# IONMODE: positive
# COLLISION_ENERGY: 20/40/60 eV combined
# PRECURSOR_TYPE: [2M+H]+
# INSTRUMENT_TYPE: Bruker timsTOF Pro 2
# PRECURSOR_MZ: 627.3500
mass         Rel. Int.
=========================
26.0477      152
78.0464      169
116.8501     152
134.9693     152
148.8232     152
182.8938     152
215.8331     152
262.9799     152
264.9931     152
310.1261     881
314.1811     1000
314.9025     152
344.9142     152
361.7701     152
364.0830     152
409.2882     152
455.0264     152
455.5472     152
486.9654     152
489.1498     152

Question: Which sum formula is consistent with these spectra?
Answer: C16H27NO3S
Question: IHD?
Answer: 4
Question: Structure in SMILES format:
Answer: CS(=O)(=O)C1CCCC(NC(=O)CC2CC3CCC2C3)C1
